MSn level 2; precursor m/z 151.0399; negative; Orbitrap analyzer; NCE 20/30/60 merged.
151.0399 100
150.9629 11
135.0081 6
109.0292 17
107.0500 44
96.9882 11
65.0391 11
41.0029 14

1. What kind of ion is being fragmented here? [M-H]-
2. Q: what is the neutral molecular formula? C8H8O3
3. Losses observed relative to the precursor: CO2 (carbon dioxide) to 107.0500
4. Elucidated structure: C(O)(C(=O)O)c1ccccc1
5. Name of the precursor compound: mandelic acid
6. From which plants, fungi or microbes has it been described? Pisolithus tinctorius, Pisolithus arhizus, among others
